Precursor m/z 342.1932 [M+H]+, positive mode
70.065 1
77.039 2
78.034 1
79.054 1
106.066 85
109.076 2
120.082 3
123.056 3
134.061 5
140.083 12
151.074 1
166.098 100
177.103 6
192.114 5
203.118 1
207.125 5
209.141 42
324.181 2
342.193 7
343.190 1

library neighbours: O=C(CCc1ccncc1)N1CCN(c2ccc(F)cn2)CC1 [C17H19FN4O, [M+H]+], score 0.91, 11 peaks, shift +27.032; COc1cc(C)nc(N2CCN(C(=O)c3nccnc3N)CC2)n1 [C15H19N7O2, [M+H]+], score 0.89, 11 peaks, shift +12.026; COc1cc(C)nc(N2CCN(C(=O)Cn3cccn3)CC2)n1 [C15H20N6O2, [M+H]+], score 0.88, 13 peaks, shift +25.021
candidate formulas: C13H26F3N5S (-0.5 ppm), C18H23N5O2 (+2.2 ppm), C14H28FNO7 (+2.8 ppm); 32 CHNOPSFCl formulas within 10 ppm
formula: C18H23N5O2
fragments: 209.141 C10H17N4O+, 166.098 C8H12N3O+, 106.066 C7H8N+
rdbe: 10
smiles: COc1cc(C)nc(N2CCN(C(=O)CCc3ccncc3)CC2)n1
name: 1-[4-(4-methoxy-6-methylpyrimidin-2-yl)piperazin-1-yl]-3-(pyridin-4-yl)propan-1-one
instrument: Bruker timsTOF Pro 2
collision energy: 40 eV
ccs: 174.0
